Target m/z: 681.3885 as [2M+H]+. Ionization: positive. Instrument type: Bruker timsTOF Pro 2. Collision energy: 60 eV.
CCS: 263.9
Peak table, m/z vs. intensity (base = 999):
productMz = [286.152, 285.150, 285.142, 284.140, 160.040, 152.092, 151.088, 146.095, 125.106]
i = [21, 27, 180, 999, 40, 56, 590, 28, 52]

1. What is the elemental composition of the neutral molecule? C19H24N4O2
2. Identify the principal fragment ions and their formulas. 284.140 C16H18N3O2+, 160.040 C9H6NO2+, 151.088 C8H11N2O+, 125.106 C7H13N2+
3. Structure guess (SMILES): c1cc(CNC(=O)c2c(C)n[nH]c2C(C)C)ccc1C(=O)NC1CC1
